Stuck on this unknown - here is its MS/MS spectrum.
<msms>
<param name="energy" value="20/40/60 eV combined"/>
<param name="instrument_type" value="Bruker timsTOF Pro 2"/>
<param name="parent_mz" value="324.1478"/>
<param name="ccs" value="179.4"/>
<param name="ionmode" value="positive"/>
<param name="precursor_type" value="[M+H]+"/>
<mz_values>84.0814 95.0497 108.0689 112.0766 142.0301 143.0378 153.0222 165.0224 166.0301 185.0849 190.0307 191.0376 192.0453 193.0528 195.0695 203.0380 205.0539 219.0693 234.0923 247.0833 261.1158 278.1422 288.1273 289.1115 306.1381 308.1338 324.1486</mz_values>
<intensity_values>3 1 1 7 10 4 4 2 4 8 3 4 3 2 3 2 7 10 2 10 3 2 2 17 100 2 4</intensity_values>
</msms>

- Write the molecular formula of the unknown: C16H22ClN3O2
- SMILES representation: CCCNc1ccc(Cl)cc1NC(=O)C1CCCCC(=O)N1
